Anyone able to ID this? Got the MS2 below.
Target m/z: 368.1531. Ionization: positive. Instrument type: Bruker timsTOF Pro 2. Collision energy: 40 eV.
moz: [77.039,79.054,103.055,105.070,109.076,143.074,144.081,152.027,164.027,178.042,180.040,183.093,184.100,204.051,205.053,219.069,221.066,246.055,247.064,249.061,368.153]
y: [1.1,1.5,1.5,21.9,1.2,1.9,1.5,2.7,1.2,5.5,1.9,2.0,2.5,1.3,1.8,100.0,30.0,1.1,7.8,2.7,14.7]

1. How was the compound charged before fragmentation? [M+H]+
2. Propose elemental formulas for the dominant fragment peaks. 247.064 C13H12ClN2O+, 219.069 C12H12ClN2+, 105.070 C8H9+
3. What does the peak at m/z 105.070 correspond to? C8H9+
4. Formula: C21H22ClN3O
5. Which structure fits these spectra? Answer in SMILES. Cc1nn(-c2ccc(Cl)cc2)c(C)c1CC(=O)NCCc1ccccc1
